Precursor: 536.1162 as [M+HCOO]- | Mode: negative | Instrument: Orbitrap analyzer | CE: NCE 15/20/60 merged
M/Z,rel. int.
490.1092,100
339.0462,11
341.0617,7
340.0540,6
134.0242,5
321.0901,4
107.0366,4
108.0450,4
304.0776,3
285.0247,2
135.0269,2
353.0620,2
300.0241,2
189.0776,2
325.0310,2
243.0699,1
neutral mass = 491.1183
precursor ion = C26H23ClN5O4S-
fragments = 490.1092 C25H21ClN5O2S-, 108.0450 C6H6NO-
neutral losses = CH2O2 (formic acid from the adduct) to 490.1092
formula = C25H22ClN5O2S
rdbe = 17
class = Thienodiazepines
groups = amide, phenol, benzene ring, thiophene, aryl chloride
smiles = Cc1sc2c(c1C)C(c1ccc(Cl)cc1)=NC(CC(=O)Nc1ccc(O)cc1)c1nnc(C)n1-2
name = birabresib
